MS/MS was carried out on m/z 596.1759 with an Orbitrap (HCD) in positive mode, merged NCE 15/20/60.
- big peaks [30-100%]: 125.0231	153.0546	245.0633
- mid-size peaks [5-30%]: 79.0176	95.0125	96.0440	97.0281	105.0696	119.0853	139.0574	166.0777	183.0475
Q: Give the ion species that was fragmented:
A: [M+H]+
Q: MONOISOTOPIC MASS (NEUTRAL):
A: 595.1698
Q: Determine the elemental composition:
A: C31H33NO7S2
Q: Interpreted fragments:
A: 245.0633 C14H13O2S+; 166.0777 C13H10+; 153.0546 C8H9O3+; 125.0231 C6H5O3+; 119.0853 C9H11+; 97.0281 C5H5O2+; 95.0125 C5H3O2+; 79.0176 C5H3O+
Q: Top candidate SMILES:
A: CCOC(=O)c1ccc(CN(Cc2ccc(-c3cccc(S(C)(=O)=O)c3)cc2)S(=O)(=O)c2c(C)cc(C)cc2C)o1
